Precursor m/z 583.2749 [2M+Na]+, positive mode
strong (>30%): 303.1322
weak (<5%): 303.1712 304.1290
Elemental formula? C14H20N2O4
Fragment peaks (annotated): 303.1322 C14H20N2NaO4+
MS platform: Bruker timsTOF Pro 2
CE: 20 eV
CCS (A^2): 221.1
